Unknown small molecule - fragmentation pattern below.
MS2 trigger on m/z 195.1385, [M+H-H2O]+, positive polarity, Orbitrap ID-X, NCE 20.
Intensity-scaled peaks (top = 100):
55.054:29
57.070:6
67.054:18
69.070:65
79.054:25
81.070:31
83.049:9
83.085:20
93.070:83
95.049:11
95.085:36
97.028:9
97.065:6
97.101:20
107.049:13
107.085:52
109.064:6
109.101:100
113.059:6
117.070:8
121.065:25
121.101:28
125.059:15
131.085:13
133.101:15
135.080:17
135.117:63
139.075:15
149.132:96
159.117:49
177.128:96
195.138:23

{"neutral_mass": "212.1412", "formula": "C12H20O3", "class": "Organoheterocyclic compounds > Dihydrofurans > Furanones", "groups": "lactone; alcohol", "smiles": "C(CCCCC(C)(C)O)C1C=CC(=O)O1", "name": "5-(6-Methyl-6-hydroxyheptyl)furan-2(5H)-one"}
